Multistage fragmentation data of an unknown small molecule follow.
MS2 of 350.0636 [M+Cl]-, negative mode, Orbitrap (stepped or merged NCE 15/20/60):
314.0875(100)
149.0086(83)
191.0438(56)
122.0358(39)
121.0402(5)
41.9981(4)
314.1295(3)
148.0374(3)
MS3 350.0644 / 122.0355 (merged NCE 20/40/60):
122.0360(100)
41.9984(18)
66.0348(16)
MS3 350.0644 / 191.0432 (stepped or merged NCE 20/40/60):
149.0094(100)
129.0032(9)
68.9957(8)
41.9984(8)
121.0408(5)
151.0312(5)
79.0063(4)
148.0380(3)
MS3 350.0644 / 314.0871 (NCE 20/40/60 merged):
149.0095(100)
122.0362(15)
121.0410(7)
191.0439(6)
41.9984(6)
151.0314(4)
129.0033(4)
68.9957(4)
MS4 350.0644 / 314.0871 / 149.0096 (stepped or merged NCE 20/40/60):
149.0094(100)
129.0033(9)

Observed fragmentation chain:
C12H12ClF3N5O2-, minus C7H8ClF3N2O gives C5H4N3O-
C12H12ClF3N5O2-, minus C5H6ClN3O gives C7H6F3N2O-
C12H12ClF3N5O2-, minus ClH gives C12H11F3N5O2-
Question: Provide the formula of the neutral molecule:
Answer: C12H12F3N5O2
Question: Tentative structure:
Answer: Cc1cc(NC(=O)C(C)n2nc(C(F)(F)F)ccc2=O)n[nH]1
